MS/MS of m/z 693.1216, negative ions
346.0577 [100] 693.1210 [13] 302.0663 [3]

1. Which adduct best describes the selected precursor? [2M-H]-
2. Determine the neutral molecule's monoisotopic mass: 347.0639
3. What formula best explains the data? C14H15F2NO5S
4. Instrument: Bruker timsTOF Pro 2
5. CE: 20 eV
6. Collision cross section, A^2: 261.6
